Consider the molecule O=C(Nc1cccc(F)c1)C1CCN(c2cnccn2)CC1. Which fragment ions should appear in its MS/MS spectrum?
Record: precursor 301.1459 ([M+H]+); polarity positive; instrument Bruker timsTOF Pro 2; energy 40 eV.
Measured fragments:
79.0301[77]
80.0500[140] C5H6N+
81.0452[316] C4H5N2+
82.0533[177]
82.0660[577] C5H8N+
95.0497[107] C6H7O+
108.0561[1000] C5H6N3+
119.0625[129]
133.0762[128] C8H9N2+
134.0724[764]
145.0775[110]
162.1033[948]
163.1106[109]
172.0881[100]
190.0979[220] C10H12N3O+
204.0817[132] C12H11FNO+
